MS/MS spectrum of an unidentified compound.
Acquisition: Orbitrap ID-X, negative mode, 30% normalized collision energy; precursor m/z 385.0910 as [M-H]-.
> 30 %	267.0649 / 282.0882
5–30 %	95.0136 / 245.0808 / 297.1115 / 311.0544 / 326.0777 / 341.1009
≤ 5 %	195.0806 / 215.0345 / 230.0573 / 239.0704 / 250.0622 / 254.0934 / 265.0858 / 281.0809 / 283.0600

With [M-H]- as the ion type, we get M = 385.0910 + 1.0073 = 386.0983.
Got 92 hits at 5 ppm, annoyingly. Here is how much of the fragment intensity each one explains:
C11H17F3N6O4S -0.3 ppm, 92%
C21H19FO4S -1.4 ppm, 89%
C12H21F2N4O4PS -1.7 ppm, 95%
C20H18O8 -4.9 ppm, 99%
Result: C20H18O8 explains the most MS/MS signal at -4.9 ppm, RDBE 12.
Working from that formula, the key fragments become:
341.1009 C19H17O6-, loss of carbon dioxide (CO2)
326.0777 C18H14O6-, loss of C2H3O2
297.1115 C18H17O4-, loss of C2O4
282.0882 C17H14O4-, loss of C3H3O4
267.0649 C16H11O4-, loss of C4H6O4
245.0808 C14H13O4-, loss of C6H4O4
95.0136 C5H3O2-, loss of C15H14O6
All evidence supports C20H18O8 with the connectivity COc1cc(C2=CC(=O)OC2CC(=O)O)c(OC)c(O)c1-c1ccc(O)cc1.
Compound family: Benzene and substituted derivatives / Biphenyls and derivatives
